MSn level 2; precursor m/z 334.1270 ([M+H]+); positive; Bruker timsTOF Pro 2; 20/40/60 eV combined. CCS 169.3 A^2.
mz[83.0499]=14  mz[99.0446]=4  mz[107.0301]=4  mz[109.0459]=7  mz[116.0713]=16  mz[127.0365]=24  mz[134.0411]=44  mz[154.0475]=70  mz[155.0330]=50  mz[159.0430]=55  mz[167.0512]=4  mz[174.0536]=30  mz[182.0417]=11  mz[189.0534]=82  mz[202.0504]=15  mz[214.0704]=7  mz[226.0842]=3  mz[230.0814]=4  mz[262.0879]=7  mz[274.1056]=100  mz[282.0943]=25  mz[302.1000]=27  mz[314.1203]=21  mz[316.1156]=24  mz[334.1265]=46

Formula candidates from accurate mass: C15H18F3NO4 (+2.8 ppm), C13H16ClN9 (-6.0 ppm), C10H25ClN3O5P (-6.9 ppm), C10H17ClFN9O (-9.4 ppm), C15H24ClNO3S (+9.5 ppm); 61 CHNOPSFCl formulas within 10 ppm
Neutral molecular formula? C15H18F3NO4
Report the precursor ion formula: C15H19F3NO4+
Give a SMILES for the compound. O1CCC(NC(=O)C(OC)c2ccccc2C(F)(F)F)C(O)C1
